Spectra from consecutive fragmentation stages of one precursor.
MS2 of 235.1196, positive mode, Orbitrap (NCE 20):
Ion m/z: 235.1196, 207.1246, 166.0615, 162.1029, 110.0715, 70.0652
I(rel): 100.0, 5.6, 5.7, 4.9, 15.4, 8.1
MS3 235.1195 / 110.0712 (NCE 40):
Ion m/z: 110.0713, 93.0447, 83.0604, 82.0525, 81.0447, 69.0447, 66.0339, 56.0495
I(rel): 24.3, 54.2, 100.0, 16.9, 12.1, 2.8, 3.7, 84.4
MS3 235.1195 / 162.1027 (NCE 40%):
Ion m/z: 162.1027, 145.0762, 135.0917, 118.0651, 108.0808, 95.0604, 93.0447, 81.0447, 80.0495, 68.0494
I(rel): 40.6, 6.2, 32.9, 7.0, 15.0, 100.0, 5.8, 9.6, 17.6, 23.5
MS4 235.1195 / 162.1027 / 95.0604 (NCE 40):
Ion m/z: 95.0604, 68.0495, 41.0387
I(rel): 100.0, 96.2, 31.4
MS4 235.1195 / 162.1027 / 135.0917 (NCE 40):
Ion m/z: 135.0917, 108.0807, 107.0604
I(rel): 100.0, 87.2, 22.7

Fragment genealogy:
C11H15N4O2+, minus C6H7NO2 gives C5H8N3+
C11H15N4O2+, minus C2H3NO2 gives C9H12N3+, minus C4H5N gives C5H7N2+
C11H15N4O2+, minus C2H3NO2 gives C9H12N3+, minus CHN gives C8H11N2+
adduct	[M+H]+
formula	C11H14N4O2
smiles	C(c1cnc[nH]1)C1NC(=O)C2CCCN2C1=O
name	Cyclo(his-pro)
